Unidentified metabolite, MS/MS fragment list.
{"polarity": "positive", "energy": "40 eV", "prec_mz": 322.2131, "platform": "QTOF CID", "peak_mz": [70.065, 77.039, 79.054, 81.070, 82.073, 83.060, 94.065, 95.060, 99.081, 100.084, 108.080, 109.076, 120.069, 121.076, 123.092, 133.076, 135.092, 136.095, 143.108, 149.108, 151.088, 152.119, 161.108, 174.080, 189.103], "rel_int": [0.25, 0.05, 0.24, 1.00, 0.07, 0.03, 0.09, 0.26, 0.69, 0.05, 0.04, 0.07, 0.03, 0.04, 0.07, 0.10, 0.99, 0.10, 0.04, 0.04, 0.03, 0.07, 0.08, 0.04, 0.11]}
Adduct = [M+H]+
Neutral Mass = 321.2052
Formula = C17H27N3O3
Rdbe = 6
Groups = amide, pyrrolidine, pyrazole
Name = 1-[2-(1-methyl-1H-pyrazol-4-yl)pyrrolidin-1-yl]-2-[(oxan-2-yl)methoxy]propan-1-one
Smiles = CC(OCC1CCCCO1)C(=O)N1CCCC1c1cnn(C)c1
